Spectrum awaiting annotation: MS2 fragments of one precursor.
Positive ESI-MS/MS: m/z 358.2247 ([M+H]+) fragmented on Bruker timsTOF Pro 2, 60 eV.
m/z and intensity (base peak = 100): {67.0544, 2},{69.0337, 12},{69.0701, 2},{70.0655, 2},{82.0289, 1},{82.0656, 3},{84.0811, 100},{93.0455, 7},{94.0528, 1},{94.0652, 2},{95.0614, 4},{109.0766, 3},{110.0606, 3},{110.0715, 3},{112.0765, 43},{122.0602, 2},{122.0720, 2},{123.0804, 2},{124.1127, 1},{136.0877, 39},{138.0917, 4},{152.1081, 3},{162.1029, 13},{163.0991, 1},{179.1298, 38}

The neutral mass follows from [M+H]+ as 358.2247 - 1.0073 = 357.2174 Da.
29 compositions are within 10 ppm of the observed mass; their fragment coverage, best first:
C16H28FN5O3 -0.5 ppm, 100%
C17H32N3O3P -2.0 ppm, 100%
C19H27N5O2 +2.7 ppm, 100%
C16H31N5O2S -6.8 ppm, 100%
C18H32ClN3O2 -2.5 ppm, 96%
Fragment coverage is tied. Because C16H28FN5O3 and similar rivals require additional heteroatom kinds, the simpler C19H27N5O2 is chosen (+2.7 ppm; RDBE 9).
Observed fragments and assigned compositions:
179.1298 C9H15N4+, loss of C10H13NO2
162.1029 C9H12N3+, loss of C10H16N2O2
136.0877 C7H10N3+, loss of C12H18N2O2
112.0765 C6H10NO+, loss of C13H18N4O
84.0811 C5H10N+, loss of C14H18N4O2; tetrahydropyridinium (piperidine type)
Formula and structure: C19H27N5O2; c1cc(N2CCN(C(=O)C3CCCN(C(=O)C4CC4)C3)CC2)nc(C)n1
